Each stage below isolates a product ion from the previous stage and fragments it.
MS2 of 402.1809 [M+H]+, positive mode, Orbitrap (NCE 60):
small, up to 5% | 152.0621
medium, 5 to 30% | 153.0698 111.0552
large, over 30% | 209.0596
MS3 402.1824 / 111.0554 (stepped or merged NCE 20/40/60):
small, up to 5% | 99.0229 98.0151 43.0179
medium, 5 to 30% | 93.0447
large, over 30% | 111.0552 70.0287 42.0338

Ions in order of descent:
C24H24N3O3+, minus C19H17NO2 gives C5H7N2O+
1. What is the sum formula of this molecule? C24H23N3O3
2. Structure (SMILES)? O(c1ccnc(C)n1)C1CCN(C(=O)c2ccccc2C(=O)c2ccccc2)CC1
